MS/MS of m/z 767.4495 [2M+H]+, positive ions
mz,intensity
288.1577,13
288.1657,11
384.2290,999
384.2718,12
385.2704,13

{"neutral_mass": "383.2209", "formula": "C22H29N3O3", "precursor_ion": "C44H59N6O6+", "fragments": "384.2290 C22H30N3O3+", "rdbe": "10", "smiles": "CCn1cc(C2CN(C(=O)c3ccc(OC4CCCCC4)cc3)CCO2)cn1", "instrument": "Bruker timsTOF Pro 2", "collision_energy": "20 eV", "ccs": "290.8"}
